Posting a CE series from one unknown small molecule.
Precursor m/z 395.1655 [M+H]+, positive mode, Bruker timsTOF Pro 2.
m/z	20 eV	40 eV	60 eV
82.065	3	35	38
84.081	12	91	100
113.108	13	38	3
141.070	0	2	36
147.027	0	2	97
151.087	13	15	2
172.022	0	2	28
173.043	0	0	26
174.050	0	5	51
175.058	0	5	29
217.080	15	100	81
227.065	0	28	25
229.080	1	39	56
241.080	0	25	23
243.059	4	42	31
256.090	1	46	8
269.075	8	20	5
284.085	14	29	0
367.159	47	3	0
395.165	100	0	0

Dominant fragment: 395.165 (C20H23N6OS+) at low energy, 84.081 (C5H10N+) at high energy.
{"formula": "C20H22N6OS", "smiles": "O=C(Nc1nc(-c2ccc3c(c2)CCC3)cs1)c1cn(C2CCNCC2)nn1"}
